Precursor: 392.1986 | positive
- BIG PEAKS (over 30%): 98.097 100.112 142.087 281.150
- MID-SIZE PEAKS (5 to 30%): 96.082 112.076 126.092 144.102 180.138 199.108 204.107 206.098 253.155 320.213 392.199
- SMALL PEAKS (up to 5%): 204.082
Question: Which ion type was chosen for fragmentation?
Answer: [M+H]+
Question: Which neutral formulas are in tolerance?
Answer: C20H26FN3O4 (+1.5 ppm), C16H31ClN5O2P (+2.4 ppm), C17H30ClF4NO2 (+3.1 ppm), C19H29F3NO2P (+6.4 ppm), C11H30ClN7O6 (-8.4 ppm); 77 CHNOPSFCl formulas within 10 ppm
Question: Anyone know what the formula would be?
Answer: C20H26FN3O4
Question: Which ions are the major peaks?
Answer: 281.150 C14H21N2O4+, 142.087 C7H12NO2+, 98.097 C6H12N+
Question: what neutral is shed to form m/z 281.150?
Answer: C6H6FN
Question: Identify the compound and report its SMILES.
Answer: O=C(O)CN1CCCCC(N2CCC(C(=O)Nc3ccc(F)cc3)CC2)C1=O
Question: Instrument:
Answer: Bruker timsTOF Pro 2
Question: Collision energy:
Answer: 40 eV
Question: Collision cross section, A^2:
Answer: 197.6
